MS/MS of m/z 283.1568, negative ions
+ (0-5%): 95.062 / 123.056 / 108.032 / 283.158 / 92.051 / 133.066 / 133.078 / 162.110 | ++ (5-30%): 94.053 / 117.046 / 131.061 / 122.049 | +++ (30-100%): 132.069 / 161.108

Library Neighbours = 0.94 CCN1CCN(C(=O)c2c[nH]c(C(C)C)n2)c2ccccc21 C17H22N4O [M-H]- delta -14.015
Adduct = [M-H]-
Candidate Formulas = C8H22ClFN8 (+0.3 ppm), C16H20N4O (+1.3 ppm), C16H28S2 (+2.9 ppm), C15H25ClN2O (-5.2 ppm), C9H17FN10 (+6.7 ppm); 17 CHNOPSFCl formulas within 10 ppm
Formula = C16H20N4O
Smiles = CCc1nc(C(=O)N2CCN(CC)c3ccccc32)c[nH]1
Instrument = Bruker timsTOF Pro 2
Collision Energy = 40 eV
Ccs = 173.3
